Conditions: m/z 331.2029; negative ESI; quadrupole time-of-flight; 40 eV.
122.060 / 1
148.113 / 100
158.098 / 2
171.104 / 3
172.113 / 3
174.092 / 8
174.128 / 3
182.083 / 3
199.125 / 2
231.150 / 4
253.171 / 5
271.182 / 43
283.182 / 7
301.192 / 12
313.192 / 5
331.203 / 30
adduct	[M-H]-
formula	C19H28N2O3
smiles	Cc1cccc(C(C)C)c1NC(=O)CN1CCOC2COCCC21
